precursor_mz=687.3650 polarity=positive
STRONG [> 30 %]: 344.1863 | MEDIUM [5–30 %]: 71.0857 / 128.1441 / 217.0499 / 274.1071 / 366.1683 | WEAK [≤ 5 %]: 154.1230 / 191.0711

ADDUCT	[2M+H]+
FORMULA	C20H25NO4
FRAGMENTS	344.1863 C20H26NO4+; 274.1071 C15H16NO4+; 217.0499 C12H9O4+; 128.1441 C8H18N+; 71.0857 C5H11+
NAME	N-cyclopropyl-2-(7-methoxy-2-oxo-2H-chromen-4-yl)-N-(3-methylbutan-2-yl)acetamide
SMILES	COc1ccc2c(CC(=O)N(C3CC3)C(C)C(C)C)cc(=O)oc2c1
INSTRUMENT	Bruker timsTOF Pro 2
COLLISION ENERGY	stepped 20/40/60 eV
CCS	256.7
